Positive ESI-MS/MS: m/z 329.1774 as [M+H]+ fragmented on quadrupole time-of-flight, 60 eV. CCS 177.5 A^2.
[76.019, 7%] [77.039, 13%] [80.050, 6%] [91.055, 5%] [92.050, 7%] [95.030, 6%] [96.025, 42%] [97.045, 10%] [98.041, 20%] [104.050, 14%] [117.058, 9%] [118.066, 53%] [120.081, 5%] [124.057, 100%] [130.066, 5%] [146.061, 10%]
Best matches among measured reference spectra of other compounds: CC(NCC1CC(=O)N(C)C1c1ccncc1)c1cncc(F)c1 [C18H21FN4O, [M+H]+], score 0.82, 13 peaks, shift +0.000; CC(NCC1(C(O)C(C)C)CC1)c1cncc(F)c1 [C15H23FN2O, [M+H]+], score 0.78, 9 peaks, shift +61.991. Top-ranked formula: C18H21FN4O. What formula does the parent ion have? C18H22FN4O+. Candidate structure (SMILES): CC(NCC1CC(=O)N(C)C1c1cccnc1)c1cncc(F)c1.
